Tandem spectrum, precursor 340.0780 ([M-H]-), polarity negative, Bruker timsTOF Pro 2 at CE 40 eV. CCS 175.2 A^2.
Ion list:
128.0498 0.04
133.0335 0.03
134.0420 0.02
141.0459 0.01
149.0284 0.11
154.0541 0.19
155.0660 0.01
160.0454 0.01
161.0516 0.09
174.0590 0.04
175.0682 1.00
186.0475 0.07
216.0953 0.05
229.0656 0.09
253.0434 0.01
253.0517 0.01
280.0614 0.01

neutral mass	341.0846
precursor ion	C14H15FN3O4S-
fragments	161.0516 C9H6FN2-; 154.0541 C4H12NO3S-
formula	C14H16FN3O4S
rdbe	8
groups	ester; methoxy; sulfonamide; benzene ring; pyrazole; aryl fluoride
smiles	COC(=O)C(C)(C)NS(=O)(=O)c1ccc(-n2cccn2)c(F)c1
